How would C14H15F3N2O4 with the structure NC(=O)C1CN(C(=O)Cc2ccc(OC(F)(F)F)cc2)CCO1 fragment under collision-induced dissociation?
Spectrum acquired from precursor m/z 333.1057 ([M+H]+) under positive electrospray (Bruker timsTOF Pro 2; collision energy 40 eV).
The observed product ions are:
mz 86.060 intensity 0.82 <C4H8NO+> / mz 102.055 intensity 0.03 <C4H8NO2+> / mz 109.044 intensity 0.06 / mz 114.055 intensity 0.03 <C5H8NO2+> / mz 131.082 intensity 0.17 <C5H11N2O2+> / mz 175.037 intensity 1.00 <C8H6F3O+>
Collision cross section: 168.1
